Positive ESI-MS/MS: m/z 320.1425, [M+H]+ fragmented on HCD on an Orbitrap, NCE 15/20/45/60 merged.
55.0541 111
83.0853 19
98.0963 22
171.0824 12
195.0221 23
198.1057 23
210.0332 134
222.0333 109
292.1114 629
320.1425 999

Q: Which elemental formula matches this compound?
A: C16H21N3O2S
Q: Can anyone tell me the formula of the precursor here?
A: C16H22N3O2S+
Q: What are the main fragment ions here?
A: 292.1114 C14H18N3O2S+, 222.0333 C9H8N3O2S+, 55.0541 C4H7+
Q: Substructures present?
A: ester, piperidine, thiophene, pyrimidine
Q: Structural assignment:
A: CCOC(=O)c1sc2ncnc(N3CCCC(C)C3)c2c1C
